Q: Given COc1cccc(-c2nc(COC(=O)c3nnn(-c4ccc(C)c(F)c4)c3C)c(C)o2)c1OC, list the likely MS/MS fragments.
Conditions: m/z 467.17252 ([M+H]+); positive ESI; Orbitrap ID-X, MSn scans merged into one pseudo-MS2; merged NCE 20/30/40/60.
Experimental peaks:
43.01785 <0.17> (C2H3O+) / 65.03849 <0.09> / 66.04631 <0.35> / 77.03846 <0.13> (C6H5+) / 91.05413 <0.08> (C7H7+) / 94.04123 <0.43> / 104.04937 <0.08> / 106.02865 <0.07> / 120.08067 <0.41> / 121.08402 <0.21> / 122.03613 <0.33> / 137.05962 <0.98> (C8H9O2+) / 149.04706 <0.11> / 150.07135 <0.08> / 164.07057 <0.16> / 232.09675 <1.00> (C13H14NO3+)
